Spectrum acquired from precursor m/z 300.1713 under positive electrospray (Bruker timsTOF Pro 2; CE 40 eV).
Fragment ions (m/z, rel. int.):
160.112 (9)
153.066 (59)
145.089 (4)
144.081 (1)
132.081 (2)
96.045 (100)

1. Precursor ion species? [M+H]+
2. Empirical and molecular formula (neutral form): C17H21N3O2
3. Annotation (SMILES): Cn1cc(CN2c3ccccc3CC2(C)C)c(=O)n(C)c1=O
